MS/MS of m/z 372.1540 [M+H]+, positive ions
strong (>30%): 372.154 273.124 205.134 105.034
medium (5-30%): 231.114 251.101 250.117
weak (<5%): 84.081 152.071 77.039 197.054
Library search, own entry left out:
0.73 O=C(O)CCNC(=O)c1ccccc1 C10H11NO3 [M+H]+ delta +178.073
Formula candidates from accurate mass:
C15H25F3NO4P (-1.6 ppm), C17H20F3N3O3 (+2.8 ppm), C12H21ClF3N7O (+5.1 ppm); 79 CHNOPSFCl formulas within 10 ppm
Provide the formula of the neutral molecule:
C17H20F3N3O3
Are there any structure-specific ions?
105.034 = benzoyl; 84.081 = tetrahydropyridinium (piperidine type)
Molecular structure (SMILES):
O=C(CC(=O)N1CCC(NC(=O)c2ccccc2)CC1)NCC(F)(F)F
Exam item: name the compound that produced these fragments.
N-(1-{2-[(2,2,2-trifluoroethyl)carbamoyl]acetyl}piperidin-4-yl)benzamide
Which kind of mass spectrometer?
Bruker timsTOF Pro 2
Which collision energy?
20 eV
Collision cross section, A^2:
184.0
